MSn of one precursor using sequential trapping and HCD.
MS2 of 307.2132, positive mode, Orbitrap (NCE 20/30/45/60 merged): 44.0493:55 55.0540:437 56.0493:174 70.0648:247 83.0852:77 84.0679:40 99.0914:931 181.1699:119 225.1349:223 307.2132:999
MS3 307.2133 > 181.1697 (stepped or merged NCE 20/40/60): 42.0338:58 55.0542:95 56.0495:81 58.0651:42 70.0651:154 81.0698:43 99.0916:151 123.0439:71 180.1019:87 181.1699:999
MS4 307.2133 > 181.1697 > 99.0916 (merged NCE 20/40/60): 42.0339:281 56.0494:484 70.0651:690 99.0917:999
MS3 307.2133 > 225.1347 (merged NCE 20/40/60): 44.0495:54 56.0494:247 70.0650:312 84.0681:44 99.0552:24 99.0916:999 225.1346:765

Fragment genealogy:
C16H27N4O2+ -(C5H6N2O2)-> C11H21N2+ -(C6H10)-> C5H11N2+
C16H27N4O2+ -(C6H10)-> C10H17N4O2+
{"adduct": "[M+H]+", "formula": "C16H26N4O2", "smiles": "Cc1cc(NC(=O)CN2CCN(CC3(C)CCC3)CC2)no1"}
